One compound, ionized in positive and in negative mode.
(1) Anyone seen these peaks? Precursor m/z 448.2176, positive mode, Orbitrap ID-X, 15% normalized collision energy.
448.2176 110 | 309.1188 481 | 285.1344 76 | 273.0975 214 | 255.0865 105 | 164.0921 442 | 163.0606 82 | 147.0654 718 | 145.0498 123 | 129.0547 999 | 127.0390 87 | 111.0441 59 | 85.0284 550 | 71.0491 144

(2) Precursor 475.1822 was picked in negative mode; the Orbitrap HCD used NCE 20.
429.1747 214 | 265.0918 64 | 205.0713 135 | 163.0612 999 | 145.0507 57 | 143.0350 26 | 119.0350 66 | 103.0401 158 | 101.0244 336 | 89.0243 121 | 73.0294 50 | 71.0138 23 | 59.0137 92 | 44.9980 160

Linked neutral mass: 430.1838 from 448.2176 as [M+NH4]+; 430.1840 from 475.1822 as [M+HCOO]-
{"formula": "C20H30O10", "fragments": "from the [M+NH4]+ precursor, 309.1188 C12H21O9+, 273.0975 C12H17O7+, 147.0654 C6H11O4+, 129.0547 C6H9O3+, 85.0284 C4H5O2+", "smiles": "CC1OC(OCC2OC(OCCc3ccccc3)C(O)C(O)C2O)C(O)C(O)C1O", "name": "2-Phenylethyl D-rutinoside"}
